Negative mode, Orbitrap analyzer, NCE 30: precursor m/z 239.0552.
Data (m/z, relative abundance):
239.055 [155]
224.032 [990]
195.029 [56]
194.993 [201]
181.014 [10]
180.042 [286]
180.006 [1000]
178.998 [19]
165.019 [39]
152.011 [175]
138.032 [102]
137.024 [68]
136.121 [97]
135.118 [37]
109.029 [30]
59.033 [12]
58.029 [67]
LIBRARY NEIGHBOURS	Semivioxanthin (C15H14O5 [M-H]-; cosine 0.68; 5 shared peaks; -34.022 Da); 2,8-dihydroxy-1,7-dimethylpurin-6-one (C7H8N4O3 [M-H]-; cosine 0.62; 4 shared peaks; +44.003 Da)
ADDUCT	[M-H]-
FORMULA	C11H12O6
FRAGMENTS	224.032 C10H8O6-, 180.042 C9H8O4-, 180.006 C8H4O5-
NAME	4,6-dihydroxy-3-(1-hydroxyethyl)-5-methoxy-3H-2-benzofuran-1-one
SMILES	COc1c(O)cc2c(c1O)C(C(C)O)OC2=O
